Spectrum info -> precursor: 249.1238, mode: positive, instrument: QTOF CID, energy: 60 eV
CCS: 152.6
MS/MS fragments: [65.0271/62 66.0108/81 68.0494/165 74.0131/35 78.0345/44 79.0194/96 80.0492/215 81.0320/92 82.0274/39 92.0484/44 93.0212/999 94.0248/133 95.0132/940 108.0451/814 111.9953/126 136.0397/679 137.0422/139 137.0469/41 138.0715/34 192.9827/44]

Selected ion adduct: [M+H-CH3OH]+. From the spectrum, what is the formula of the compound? C14H20N2O4. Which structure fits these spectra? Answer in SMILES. COCCC1COCCN1C(=O)c1ccc(OC)nc1.
